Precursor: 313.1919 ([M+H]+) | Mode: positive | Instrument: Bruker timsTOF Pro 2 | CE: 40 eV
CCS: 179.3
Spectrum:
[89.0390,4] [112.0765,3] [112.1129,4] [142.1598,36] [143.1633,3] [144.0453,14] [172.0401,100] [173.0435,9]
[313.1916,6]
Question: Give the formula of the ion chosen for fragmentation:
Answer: C19H25N2O2+
Question: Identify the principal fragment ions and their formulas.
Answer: 172.0401 C10H6NO2+; 144.0453 C9H6NO+; 142.1598 C9H20N+
Question: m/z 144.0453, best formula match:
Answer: C9H6NO+
Question: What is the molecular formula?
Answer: C19H24N2O2
Question: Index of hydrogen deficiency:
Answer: 9
Question: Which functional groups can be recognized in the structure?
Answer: amide, benzene ring, pyridine, piperidine
Question: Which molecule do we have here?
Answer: 4-(4,4-diethylpiperidine-1-carbonyl)-1,2-dihydroisoquinolin-1-one
Question: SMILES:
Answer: CCC1(CC)CCN(C(=O)c2c[nH]c(=O)c3ccccc23)CC1
